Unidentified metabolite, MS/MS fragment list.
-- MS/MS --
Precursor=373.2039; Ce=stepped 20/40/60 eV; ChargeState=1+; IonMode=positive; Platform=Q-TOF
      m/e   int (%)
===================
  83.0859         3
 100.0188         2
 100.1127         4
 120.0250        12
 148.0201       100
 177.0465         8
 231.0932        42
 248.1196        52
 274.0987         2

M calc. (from [M+H]+): 373.2039 - 1.0073 = 372.1966 Da
Only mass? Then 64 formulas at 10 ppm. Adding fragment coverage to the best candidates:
C12H27ClF2N8O +0.5 ppm, 96%
C13H25FN10S -0.6 ppm, 100%
C11H27F2N8O2P +1.0 ppm, 96%
C20H25FN4O2 +1.3 ppm, 100%
C23H24N4O +4.3 ppm, 95%
Fragments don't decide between C20H25FN4O2 and C13H25FN10S here. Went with C20H25FN4O2 (+1.3 ppm, RDBE 10).
Assigned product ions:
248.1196 C13H15FN3O+, loss of C7H11NO
231.0932 C13H12FN2O+, loss of C7H14N2O
177.0465 C9H6FN2O+, loss of C11H20N2O
148.0201 C8H3FNO+, loss of C12H23N3O
120.0250 C7H3FN+, loss of C13H23N3O2
100.1127 C6H14N+, loss of C14H12FN3O2
Identified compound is 3-[1-(3-cyano-4-fluorobenzoyl)piperidin-4-yl]-1-cyclohexylurea; C20H25FN4O2; C1(NC(=O)NC2CCN(C(=O)c3ccc(F)c(C#N)c3)CC2)CCCCC1
